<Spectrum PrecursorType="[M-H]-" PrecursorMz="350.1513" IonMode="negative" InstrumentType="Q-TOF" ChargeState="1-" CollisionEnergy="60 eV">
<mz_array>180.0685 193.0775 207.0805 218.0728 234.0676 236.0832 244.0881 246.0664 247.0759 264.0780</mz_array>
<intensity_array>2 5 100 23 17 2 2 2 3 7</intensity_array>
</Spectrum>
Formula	C20H21N3O3
Smiles	COC(C(=O)Nc1ccc2[nH]c(-c3ccccc3)nc2c1)C1CCOC1
